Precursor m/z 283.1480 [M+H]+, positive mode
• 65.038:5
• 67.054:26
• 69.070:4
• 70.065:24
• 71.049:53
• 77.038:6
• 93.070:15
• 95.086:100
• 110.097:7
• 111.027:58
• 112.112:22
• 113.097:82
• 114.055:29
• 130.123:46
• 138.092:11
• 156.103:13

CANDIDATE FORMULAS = C22H18 (-0.5 ppm), C14H22N2O2S (+1.9 ppm), C12H27O3PS (-4.0 ppm), C13H27ClO2S (-4.6 ppm), C11H21ClF2N4 (-5.5 ppm); 21 CHNOPSFCl formulas within 10 ppm
FORMULA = C14H22N2O2S
NAME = 2-(3-hydroxypropyl)-N-[2-(thiophen-2-yl)ethyl]pyrrolidine-1-carboxamide
SMILES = O=C(NCCc1cccs1)N1CCCC1CCCO
INSTRUMENT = Bruker timsTOF Pro 2
COLLISION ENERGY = 40 eV
CCS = 163.9
